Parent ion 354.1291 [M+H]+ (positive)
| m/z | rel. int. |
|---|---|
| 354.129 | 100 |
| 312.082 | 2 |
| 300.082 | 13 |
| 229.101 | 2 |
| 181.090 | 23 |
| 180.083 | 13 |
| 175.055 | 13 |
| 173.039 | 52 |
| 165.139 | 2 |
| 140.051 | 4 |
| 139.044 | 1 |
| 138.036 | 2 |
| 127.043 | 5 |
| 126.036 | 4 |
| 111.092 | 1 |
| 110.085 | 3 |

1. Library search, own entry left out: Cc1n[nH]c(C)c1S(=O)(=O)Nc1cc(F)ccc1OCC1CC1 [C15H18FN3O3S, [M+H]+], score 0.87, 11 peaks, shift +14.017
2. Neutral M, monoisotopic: 353.1209
3. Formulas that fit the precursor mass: C16H20FN3O3S (+2.5 ppm), C13H19ClF3N5O (-3.4 ppm), C14H17F2N7S (-4.5 ppm), C10H23Cl2F2N5O2 (+6.1 ppm); 81 CHNOPSFCl formulas within 10 ppm
4. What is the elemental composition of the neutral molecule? C16H20FN3O3S
5. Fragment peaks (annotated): 300.082 C12H15FN3O3S+, 180.083 C10H11FNO+, 140.051 C7H7FNO+, 126.036 C6H5FNO+, 110.085 C6H10N2+
6. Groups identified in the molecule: aniline nitrogen; sulfonamide; benzene ring; pyrazole; aryl fluoride
7. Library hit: N-[2-(cyclopropylmethoxy)-5-fluorophenyl]-1,3,5-trimethyl-1H-pyrazole-4-sulfonamide
8. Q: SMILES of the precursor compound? Cc1nn(C)c(C)c1S(=O)(=O)Nc1cc(F)ccc1OCC1CC1
9. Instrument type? Bruker timsTOF Pro 2
10. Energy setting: 20 eV
11. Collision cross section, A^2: 178.0
